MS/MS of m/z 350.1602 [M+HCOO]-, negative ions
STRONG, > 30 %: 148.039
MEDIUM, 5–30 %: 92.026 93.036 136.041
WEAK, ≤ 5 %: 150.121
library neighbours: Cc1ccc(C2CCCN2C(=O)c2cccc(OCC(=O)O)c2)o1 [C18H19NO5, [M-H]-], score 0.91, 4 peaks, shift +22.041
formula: C17H23NO4
fragments: 148.039 C8H6NO2-, 136.041 C7H6NO2-, 93.036 C6H5O-, 92.026 C6H4O-
smiles: CC(C)=CCOc1cccc(C(=O)NCC2(O)CCOC2)c1
instrument: Bruker timsTOF Pro 2
collision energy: 60 eV
ccs: 186.2
